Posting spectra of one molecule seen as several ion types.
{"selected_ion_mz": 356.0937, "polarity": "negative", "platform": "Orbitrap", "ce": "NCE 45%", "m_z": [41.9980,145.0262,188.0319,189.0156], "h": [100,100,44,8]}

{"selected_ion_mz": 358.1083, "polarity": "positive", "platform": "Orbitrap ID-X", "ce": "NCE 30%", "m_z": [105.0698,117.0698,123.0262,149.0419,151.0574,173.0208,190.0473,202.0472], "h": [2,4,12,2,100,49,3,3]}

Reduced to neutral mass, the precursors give 357.1010 from 356.0937 as [M-H]-; 357.1010 from 358.1083 as [M+H]+.
FORMULA	C17H18F3NO2S
FRAGMENTS	from the [M-H]- precursor, 41.9980 CNO-
SMILES	O=C(NCCC(CCO)c1ccsc1)c1cccc(C(F)(F)F)c1
